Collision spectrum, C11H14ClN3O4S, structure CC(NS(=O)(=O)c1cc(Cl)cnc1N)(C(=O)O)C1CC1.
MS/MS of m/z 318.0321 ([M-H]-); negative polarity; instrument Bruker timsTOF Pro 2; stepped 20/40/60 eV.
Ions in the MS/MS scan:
205.980:100.0 = C5H5ClN3O2S-; 190.969:28.2 = C5H4ClN2O2S-; 318.033:23.5 = C11H13ClN3O4S-; 127.007:20.1 = C5H4ClN2-; 274.042:2.9 = C10H13ClN3O2S-; 142.994:2.8; 77.966:2.3 = NO2S-; 127.990:2.3
CCS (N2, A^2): 162.8
